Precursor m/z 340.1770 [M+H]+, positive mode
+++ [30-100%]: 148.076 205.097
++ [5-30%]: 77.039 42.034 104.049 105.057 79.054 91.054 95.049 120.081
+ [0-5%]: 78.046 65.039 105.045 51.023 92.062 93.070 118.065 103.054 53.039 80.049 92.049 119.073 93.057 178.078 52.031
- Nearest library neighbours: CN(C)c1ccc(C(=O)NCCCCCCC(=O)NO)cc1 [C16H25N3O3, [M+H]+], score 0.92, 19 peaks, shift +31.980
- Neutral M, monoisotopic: 339.1695
- Formula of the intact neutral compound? C18H21N5O2
- What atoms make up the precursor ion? C18H22N5O2+
- Fragment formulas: 148.076 C9H10NO+, 120.081 C8H10N+, 105.057 C7H7N+, 104.049 C7H6N+, 91.054 C7H7+, 79.054 C6H7+, 77.039 C6H5+, 42.034 C2H4N+
- Can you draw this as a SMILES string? CCn1cccc1-c1noc(CNC(=O)c2ccc(N(C)C)cc2)n1
- Which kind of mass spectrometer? Orbitrap ID-X, MSn scans merged into one pseudo-MS2
- Which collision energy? merged NCE 15/20/40/60
